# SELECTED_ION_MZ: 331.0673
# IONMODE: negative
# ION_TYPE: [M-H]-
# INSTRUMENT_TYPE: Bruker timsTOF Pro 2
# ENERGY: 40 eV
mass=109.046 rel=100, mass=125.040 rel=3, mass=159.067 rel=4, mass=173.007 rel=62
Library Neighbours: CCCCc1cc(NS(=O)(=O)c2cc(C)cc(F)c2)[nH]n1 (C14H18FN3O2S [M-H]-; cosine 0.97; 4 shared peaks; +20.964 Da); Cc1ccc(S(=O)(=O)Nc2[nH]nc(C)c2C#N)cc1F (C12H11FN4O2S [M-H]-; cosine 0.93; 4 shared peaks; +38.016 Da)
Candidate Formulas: C15H13FN4O2S (+0.8 ppm), C14H17FO6S (+4.8 ppm), C13H12F4N4S (+8.1 ppm); 87 CHNOPSFCl formulas within 10 ppm
Formula: C15H13FN4O2S
Fragments: 159.067 C8H7N4-; 109.046 C7H6F-
Smiles: c1c(-c2cccnc2)n[nH]c1NS(=O)(=O)c1cc(F)ccc1C
Name: 5-fluoro-2-methyl-N-[3-(pyridin-3-yl)-1H-pyrazol-5-yl]benzene-1-sulfonamide
